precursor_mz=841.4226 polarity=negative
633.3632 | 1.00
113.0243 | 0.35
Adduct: [M+HCOO]-
Formula: C41H64O15
Smiles: C1(O)COC(OC2C(O)CC3(C)C(CCC4(C)C3CC=C3C5CC(C)(C=O)CCC5(C(=O)OC5OC(CO)C(O)C(O)C5O)CCC34C)C2(C)CO)C(O)C1O
Instrument: Orbitrap ID-X
Collision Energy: NCE 30%
